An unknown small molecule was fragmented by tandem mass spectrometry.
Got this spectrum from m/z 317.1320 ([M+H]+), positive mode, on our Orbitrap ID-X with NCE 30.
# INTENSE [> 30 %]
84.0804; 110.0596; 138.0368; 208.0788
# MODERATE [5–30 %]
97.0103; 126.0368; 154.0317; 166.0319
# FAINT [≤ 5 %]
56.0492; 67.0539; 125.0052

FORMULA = C17H20N2O2S
SMILES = Cc1cccc(OC2CCN(C(=O)Cc3cccs3)CC2)n1
